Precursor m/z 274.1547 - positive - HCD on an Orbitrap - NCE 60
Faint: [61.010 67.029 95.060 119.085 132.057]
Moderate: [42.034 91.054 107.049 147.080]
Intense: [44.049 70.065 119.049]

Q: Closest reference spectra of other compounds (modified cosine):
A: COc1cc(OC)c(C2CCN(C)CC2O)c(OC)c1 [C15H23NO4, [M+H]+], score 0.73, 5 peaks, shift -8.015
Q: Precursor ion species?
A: [M+H]+
Q: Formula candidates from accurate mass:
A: C15H19N3O2 (-1.1 ppm), C7H21ClFN7O (-2.2 ppm), C10H22F3N3S (-4.5 ppm); 8 CHNOPSFCl formulas within 5 ppm
Q: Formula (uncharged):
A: C15H19N3O2
Q: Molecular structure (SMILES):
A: Cc1nc(CN2CCC(c3ccc(O)cc3)CC2)no1
